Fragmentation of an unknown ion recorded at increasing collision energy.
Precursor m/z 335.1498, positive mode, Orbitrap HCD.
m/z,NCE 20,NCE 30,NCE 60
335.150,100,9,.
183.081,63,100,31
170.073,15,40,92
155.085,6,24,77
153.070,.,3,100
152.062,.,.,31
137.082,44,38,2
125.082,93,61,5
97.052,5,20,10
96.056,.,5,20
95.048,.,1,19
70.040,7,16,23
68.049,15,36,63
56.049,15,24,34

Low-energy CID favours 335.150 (C19H19N4O2+), whereas high-energy CID favours 153.070 (C12H9+).
1. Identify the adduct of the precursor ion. [M+H]+
2. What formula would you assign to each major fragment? 183.081 C13H11O+, 170.073 C12H10O+, 155.085 C12H11+, 153.070 C12H9+, 152.062 C12H8+, 137.082 C6H9N4+, 125.082 C5H9N4+, 97.052 C5H7NO+
3. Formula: C19H18N4O2
4. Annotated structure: O=C(COc1ccc(-c2ccccc2)cc1)N1CC(n2nccn2)C1
